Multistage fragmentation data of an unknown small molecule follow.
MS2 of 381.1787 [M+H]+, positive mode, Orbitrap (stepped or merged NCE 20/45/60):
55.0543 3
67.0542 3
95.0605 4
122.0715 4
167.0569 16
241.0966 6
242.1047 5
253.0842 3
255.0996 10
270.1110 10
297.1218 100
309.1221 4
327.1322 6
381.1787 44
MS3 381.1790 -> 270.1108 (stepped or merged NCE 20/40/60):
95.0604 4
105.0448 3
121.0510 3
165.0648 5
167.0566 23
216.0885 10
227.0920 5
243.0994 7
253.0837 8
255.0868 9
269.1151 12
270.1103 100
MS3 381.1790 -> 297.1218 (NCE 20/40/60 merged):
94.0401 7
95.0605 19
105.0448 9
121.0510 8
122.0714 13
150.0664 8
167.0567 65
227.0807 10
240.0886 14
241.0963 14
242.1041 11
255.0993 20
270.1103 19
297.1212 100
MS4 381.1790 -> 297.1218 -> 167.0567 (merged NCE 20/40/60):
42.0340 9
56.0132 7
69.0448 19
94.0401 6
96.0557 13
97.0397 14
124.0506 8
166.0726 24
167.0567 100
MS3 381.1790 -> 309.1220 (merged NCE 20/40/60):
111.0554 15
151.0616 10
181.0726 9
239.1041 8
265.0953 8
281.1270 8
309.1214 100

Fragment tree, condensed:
C18H21N8O2+ -(C5H8O)-> C13H13N8O+
C18H21N8O2+ -(C4H8O)-> C14H13N8O+
Provide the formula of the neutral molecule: C18H20N8O2. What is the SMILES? Cc1cc2ncnn2cc1Nc1ncc2c(n1)n(C1CCOCC1)c(=O)n2C.
